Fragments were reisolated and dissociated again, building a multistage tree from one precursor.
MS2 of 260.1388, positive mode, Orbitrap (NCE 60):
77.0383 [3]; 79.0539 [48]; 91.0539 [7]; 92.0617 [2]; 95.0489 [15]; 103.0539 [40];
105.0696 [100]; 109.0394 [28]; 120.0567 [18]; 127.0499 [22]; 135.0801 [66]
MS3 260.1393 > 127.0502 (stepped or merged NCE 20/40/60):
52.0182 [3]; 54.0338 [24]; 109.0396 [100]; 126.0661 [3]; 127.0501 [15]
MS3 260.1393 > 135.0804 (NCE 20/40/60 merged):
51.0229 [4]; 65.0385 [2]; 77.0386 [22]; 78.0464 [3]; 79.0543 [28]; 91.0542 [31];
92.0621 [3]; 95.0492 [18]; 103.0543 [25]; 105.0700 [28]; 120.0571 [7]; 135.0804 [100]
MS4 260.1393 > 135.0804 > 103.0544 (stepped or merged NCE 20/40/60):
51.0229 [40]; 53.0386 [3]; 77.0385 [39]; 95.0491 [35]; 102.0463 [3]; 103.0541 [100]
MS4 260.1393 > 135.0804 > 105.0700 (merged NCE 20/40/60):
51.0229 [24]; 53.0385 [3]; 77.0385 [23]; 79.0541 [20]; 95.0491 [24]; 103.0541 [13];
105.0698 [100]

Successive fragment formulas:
C14H18N3O2+ -(C5H7N3O)-> C9H11O+ -(CH4O)-> C8H7+
C14H18N3O2+ -(C5H7N3O)-> C9H11O+ -(CH2O)-> C8H9+
1. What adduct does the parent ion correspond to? [M+H]+
2. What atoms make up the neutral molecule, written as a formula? C14H17N3O2
3. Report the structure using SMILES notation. c1(OC)ccc(C(C)NC(=O)c2ccn(C)n2)cc1
